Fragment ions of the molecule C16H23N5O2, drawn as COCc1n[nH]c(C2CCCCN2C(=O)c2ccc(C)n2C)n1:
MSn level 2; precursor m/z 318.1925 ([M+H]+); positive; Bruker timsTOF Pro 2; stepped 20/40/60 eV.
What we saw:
high [>30%]: m/z 122.061 [C7H8NO+]
mid [5-30%]: m/z 94.066 [C6H8N+] 191.094 [C9H11N4O+] 223.120 [C10H15N4O2+] 318.193 [C16H24N5O2+]
low [<5%]: m/z 163.088 [C9H11N2O+]
